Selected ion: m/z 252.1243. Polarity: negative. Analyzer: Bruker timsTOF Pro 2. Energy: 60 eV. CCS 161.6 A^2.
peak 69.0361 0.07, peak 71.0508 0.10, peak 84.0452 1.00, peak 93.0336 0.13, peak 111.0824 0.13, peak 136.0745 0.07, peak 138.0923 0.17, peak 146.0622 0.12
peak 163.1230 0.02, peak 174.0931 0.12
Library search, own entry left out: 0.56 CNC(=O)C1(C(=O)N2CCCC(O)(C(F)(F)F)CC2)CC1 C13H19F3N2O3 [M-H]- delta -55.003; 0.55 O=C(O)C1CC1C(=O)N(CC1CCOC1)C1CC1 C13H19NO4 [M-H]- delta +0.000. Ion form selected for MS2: [M-H]-. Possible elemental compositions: C13H19NO4 (+0.7 ppm), C11H21F2NOS (+1.5 ppm), C7H20N5O3P (+4.7 ppm), C11H24FNS2 (-7.3 ppm), C11H16FN5O (-9.1 ppm); 9 CHNOPSFCl formulas within 10 ppm. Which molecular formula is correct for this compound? C13H19NO4. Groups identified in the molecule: carboxylic acid, amide. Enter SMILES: CC1(C)C(NC(=O)C2(C(=O)O)CC2)C2CCOC21.
